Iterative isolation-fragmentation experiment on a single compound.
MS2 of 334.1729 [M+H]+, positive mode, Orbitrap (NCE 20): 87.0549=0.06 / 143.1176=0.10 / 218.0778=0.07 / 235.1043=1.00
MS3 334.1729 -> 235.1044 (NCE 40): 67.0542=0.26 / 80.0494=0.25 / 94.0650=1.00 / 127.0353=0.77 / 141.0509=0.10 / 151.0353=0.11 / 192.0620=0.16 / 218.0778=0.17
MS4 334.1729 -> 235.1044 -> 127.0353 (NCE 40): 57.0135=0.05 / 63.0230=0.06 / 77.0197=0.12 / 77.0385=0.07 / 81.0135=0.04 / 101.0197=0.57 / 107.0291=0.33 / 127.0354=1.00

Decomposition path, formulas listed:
C18H22F2N3O+ -(C5H9NO)-> C13H13F2N2+ -(C6H8N2)-> C7H5F2+
FORMULA	C18H21F2N3O
SMILES	CC(C)(C)NC(=O)N1CCn2cccc2C1c1ccc(F)c(F)c1
